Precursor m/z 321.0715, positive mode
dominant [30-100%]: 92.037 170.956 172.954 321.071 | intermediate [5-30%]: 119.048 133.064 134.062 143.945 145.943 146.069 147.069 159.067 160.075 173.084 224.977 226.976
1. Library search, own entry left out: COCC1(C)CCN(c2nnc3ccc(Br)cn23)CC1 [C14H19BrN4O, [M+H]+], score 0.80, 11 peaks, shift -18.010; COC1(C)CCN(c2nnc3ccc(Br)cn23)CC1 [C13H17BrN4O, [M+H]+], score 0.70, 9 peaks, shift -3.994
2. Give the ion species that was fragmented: [M+H]+
3. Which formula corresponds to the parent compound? C14H17BrN4
4. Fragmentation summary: 224.977 C7H6BrN4+, 160.075 C8H8N4+, 147.069 C7H7N4+
5. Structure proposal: Brc1ccc2nnc(N3CCC(C4CC4)CC3)n2c1
6. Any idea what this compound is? 1-{6-bromo-[1,2,4]triazolo[4,3-a]pyridin-3-yl}-4-cyclopropylpiperidine
7. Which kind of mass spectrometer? Bruker timsTOF Pro 2
8. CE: 20/40/60 eV combined
9. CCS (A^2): 168.8
